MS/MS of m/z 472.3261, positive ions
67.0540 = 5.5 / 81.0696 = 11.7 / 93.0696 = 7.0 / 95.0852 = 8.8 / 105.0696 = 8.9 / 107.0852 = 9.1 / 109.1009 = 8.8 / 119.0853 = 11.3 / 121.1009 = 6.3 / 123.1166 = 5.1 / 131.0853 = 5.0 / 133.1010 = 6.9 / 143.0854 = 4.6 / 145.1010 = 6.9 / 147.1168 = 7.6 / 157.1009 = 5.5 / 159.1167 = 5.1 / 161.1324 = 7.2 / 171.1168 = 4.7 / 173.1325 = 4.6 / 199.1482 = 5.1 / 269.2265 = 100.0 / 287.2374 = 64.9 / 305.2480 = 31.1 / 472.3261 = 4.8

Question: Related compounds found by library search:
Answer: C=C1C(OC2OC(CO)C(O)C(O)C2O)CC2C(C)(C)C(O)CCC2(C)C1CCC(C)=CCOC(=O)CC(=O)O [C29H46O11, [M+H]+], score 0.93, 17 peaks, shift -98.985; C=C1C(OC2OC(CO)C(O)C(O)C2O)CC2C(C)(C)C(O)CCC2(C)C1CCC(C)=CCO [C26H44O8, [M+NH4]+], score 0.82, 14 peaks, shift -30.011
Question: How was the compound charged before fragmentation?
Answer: [M+NH4]+
Question: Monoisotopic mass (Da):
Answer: 454.2931
Question: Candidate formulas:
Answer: C25H42O7 (-1.7 ppm), C18H42N6O5S (-3.2 ppm), C26H46O2S2 (-3.6 ppm); 37 CHNOPSFCl formulas within 5 ppm
Question: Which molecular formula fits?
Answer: C25H42O7
Question: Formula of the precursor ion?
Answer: C25H46NO7+
Question: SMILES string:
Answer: C=C1C(OC2OCC(O)C(O)C2O)CC2C(C)(C)C(O)CCC2(C)C1CCC(C)=CCO
Question: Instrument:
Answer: Orbitrap ID-X
Question: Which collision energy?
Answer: stepped or merged NCE 15/20/60
